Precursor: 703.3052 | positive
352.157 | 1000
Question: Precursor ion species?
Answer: [2M+H]+
Question: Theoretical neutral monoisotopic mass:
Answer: 351.1495
Question: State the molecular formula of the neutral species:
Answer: C19H18FN5O
Question: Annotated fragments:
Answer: 352.157 C19H19FN5O+
Question: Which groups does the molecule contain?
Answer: amide; benzene ring; pyridine; aryl fluoride
Question: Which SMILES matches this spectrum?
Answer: CCCc1nc(C(=O)N2CCc3cnccc32)nn1-c1ccccc1F
Question: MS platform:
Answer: Bruker timsTOF Pro 2
Question: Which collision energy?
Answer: 20/40/60 eV combined
Question: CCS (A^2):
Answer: 291.1
